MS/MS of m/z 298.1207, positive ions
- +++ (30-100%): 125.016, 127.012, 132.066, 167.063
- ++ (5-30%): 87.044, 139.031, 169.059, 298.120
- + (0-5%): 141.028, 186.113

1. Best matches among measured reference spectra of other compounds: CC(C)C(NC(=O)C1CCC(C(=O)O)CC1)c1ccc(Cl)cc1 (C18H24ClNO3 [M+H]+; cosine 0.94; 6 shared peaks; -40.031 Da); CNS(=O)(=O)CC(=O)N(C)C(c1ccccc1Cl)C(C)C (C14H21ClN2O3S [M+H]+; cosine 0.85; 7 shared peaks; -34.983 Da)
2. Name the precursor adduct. [M+H]+
3. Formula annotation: C15H20ClNO3
4. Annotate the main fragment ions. 167.063 C10H12Cl+; 132.066 C5H10NO3+; 125.016 C7H6Cl+; 87.044 C4H7O2+
5. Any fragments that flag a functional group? 125.016 = chlorobenzyl
6. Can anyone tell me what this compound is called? N-[1-(2-chlorophenyl)-2-methylpropyl]-1,4-dioxane-2-carboxamide
7. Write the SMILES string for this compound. CC(C)C(NC(=O)C1COCCO1)c1ccccc1Cl
8. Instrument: Bruker timsTOF Pro 2
9. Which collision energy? 20 eV
10. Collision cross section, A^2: 164.1
